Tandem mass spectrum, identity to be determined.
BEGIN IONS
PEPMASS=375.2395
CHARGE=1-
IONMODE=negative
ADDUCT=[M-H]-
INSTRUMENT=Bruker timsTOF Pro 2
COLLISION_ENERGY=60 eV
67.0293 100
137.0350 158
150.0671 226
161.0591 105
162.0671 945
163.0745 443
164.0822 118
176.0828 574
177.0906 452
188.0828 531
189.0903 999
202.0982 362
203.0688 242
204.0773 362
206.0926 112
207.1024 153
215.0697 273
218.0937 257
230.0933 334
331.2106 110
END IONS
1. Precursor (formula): C20H31N4O3-
2. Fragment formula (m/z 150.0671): C7H8N3O-
3. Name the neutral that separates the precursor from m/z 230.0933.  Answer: C8H19NO
4. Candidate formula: C20H32N4O3
5. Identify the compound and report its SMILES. CCC1CCCN(C(=O)CCc2c(C)nc(N3CCOCC3)[nH]c2=O)CC1
